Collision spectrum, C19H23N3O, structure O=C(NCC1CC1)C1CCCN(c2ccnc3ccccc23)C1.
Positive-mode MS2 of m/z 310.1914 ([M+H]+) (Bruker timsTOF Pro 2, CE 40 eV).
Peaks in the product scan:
- 95.0497|4 C6H7O+
- 112.0762|10 C6H10NO+
- 130.0658|12 C9H8N+
- 145.0767|16 C9H9N2+
- 146.0605|17
- 157.0767|26 C10H9N2+
- 166.1231|5 C10H16NO+
- 169.0767|4 C11H9N2+
- 171.0924|20 C11H11N2+
- 183.0920|13 C12H11N2+
- 197.1070|3 C13H13N2+
- 211.1235|48 C14H15N2+
- 213.1386|8 C14H17N2+
- 226.1344|4 C14H16N3+
- 227.1180|11 C14H15N2O+
- 238.1344|6 C15H16N3+
- 239.1173|7 C15H15N2O+
- 256.1452|8 C15H18N3O+
- 280.1798|4 C18H22N3+
- 310.1914|100 C19H24N3O+
CCS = 176.3
